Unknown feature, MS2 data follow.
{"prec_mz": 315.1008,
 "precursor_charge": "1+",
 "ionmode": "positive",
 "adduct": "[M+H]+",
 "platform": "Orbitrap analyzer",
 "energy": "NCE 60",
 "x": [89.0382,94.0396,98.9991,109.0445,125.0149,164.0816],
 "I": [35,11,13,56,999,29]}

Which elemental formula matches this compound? C16H15ClN4O. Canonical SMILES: c1cccc(Cl)c1CNC(=O)c1cc(CC)n2nccc2n1.
